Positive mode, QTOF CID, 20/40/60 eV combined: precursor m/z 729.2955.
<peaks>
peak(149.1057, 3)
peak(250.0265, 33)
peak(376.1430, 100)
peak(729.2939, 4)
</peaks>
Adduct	[2M+Na]+
Neutral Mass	353.1522
Formula	C15H23N5O3S
Smiles	CN(C)S(=O)(=O)c1ccc(NC(=O)N2CCN(C3CC3)CC2)nc1
